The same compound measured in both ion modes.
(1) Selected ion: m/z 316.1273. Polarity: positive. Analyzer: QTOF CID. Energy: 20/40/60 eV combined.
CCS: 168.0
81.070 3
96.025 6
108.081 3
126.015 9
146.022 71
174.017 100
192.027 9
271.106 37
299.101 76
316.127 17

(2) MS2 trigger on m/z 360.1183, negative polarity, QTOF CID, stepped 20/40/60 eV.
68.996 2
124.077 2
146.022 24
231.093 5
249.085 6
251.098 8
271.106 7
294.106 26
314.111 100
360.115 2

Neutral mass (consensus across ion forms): 315.1200 from 316.1273 as [M+H]+, 315.1201 from 360.1183 as [M+HCOO]-
{"formula": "C14H16F3N3O2", "fragments": "from the [M+H]+ precursor, 299.101 C14H14F3N2O2+; 271.106 C13H14F3N2O+; 174.017 C7H3F3NO+; 146.022 C6H3F3N+; 126.015 C6H2F2N+", "smiles": "CC1CCC(C(N)=O)CN1C(=O)c1ccc(C(F)(F)F)nc1", "name": "6-methyl-1-[6-(trifluoromethyl)pyridine-3-carbonyl]piperidine-3-carboxamide"}
